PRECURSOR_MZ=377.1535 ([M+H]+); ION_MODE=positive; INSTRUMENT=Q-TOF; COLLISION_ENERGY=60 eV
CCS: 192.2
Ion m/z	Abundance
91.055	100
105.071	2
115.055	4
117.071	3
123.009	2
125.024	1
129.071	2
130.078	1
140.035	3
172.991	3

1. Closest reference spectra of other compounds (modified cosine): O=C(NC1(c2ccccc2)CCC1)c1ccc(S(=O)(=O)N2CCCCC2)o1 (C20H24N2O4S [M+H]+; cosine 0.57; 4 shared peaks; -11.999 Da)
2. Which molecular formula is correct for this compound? C19H24N2O4S
3. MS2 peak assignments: 115.055 C9H7+, 91.055 C7H7+
4. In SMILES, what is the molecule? Cc1oc(C(=O)NCC2(c3ccccc3)CCC2)cc1S(=O)(=O)N(C)C
